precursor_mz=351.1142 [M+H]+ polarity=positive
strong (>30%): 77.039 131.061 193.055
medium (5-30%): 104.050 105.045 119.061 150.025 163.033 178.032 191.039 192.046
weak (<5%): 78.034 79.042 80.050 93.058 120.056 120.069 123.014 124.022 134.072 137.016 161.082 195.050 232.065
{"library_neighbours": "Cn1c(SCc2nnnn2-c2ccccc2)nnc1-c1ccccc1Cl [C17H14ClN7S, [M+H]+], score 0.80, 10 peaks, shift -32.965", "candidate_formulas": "C9H20F2N4O6S (-0.7 ppm), C16H14N8S (+2.0 ppm), C15H13F3N6O (-9.6 ppm); 105 CHNOPSFCl formulas within 10 ppm", "formula": "C16H14N8S", "diagnostic_ions": "77.039 = phenyl", "smiles": "Cn1c(SCc2nnnn2-c2ccccc2)nnc1-c1ccncc1", "instrument": "Bruker timsTOF Pro 2", "collision_energy": "40 eV", "ccs": "187.1"}
